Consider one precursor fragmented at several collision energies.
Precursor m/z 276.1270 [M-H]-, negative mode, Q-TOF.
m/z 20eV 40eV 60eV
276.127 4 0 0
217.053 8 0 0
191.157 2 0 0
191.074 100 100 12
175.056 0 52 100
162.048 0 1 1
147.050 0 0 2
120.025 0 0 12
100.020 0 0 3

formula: C13H16FN5O
smiles: C(NC(=O)NC(C)C)c1nc(-c2ccc(F)cc2)n[nH]1
name: 1-{[3-(4-fluorophenyl)-1H-1,2,4-triazol-5-yl]methyl}-3-(propan-2-yl)urea
